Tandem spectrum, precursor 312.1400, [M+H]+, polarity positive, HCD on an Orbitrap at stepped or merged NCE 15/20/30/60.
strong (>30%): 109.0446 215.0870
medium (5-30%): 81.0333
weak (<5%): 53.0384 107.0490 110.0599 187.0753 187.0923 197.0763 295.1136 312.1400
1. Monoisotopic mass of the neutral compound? 311.1322
2. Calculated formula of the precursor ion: C19H19FNO2+
3. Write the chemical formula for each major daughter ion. 215.0870 C14H12FO+, 109.0446 C7H6F+, 81.0333 C5H5O+
4. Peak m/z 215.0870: C14H12FO+
5. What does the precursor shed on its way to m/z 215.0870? C5H7NO
6. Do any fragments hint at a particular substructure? 109.0446 = fluorobenzyl
7. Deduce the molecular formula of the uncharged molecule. C19H18FNO2
8. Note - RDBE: 11
9. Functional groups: secondary amine; benzene ring; furan; aryl fluoride
10. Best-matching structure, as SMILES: Fc1ccc(COc2ccccc2CNCc2ccco2)cc1
